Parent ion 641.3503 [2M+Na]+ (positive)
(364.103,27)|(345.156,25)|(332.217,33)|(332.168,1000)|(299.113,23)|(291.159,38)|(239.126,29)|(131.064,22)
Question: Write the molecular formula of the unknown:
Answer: C14H23N5O3
Question: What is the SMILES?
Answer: CCn1cc(OC2CN(CCN3CCNC3=O)CC2O)cn1
Question: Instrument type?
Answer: Bruker timsTOF Pro 2
Question: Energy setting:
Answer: 40 eV
Question: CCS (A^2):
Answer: 244.5
